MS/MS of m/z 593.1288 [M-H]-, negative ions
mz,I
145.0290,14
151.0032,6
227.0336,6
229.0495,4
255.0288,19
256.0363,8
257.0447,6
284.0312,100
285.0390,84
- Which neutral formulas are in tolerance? C19H27F5N6O6S2 (+1.2 ppm), C25H28FN4O8PS (+1.9 ppm), C30H26O13 (-2.1 ppm), C21H34Cl2F5O7P (+3.6 ppm); 481 CHNOPSFCl formulas within 5 ppm
- Composition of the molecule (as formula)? C30H26O13
- Assign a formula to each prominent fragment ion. 285.0390 C15H9O6-, 284.0312 C15H8O6-, 255.0288 C14H7O5-
- Biosynthetic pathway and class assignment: Shikimates and Phenylpropanoids / Flavonoids
- Annotated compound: Tiliroside
- Best-matching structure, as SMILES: O=C(C=Cc1ccc(O)cc1)OCC1OC(Oc2c(-c3ccc(O)cc3)oc3cc(O)cc(O)c3c2=O)C(O)C(O)C1O
- Source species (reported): Quercus ilex, Phlomoides spectabilis, among others
- Which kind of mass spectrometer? Orbitrap ID-X
- Which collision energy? NCE 45%
